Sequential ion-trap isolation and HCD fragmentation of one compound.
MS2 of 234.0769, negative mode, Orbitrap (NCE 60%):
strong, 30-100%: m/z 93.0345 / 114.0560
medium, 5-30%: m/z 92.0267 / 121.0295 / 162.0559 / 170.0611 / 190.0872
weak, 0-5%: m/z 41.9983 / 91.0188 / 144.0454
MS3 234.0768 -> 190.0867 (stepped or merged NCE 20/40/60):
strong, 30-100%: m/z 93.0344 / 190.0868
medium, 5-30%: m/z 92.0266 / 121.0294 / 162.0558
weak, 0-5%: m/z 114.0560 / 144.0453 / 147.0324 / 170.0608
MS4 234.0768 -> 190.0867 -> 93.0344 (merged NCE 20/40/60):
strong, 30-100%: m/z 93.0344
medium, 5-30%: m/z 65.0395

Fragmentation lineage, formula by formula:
C12H12NO4- -(CO2)-> C11H12NO2- -(C5H7NO)-> C6H5O-
How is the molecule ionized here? [M-H]-
Molecular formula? C12H13NO4
Structure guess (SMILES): O=C(O)C1CCCN1C(=O)c1ccccc1O
